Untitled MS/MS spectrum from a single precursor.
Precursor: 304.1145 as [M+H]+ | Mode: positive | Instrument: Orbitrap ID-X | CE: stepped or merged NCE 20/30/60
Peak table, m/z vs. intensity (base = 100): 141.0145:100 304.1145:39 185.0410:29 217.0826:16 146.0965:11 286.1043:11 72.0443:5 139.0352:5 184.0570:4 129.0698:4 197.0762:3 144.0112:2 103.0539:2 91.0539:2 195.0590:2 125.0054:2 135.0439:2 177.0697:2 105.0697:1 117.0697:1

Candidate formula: C17H15F2NO2
Structure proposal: O=C(c1c(F)cccc1F)N1CCOC(c2ccccc2)C1
